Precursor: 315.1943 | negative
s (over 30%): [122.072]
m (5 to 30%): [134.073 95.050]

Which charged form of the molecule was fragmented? [M-H]-. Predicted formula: C16H24N6O. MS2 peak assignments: 134.073 C7H8N3-, 122.072 C6H8N3-. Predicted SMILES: CCCCn1cc(C(=O)N2CCCC2c2n[nH]c(C)n2)c(C)n1. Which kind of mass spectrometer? Bruker timsTOF Pro 2. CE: 40 eV. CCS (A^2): 186.2.
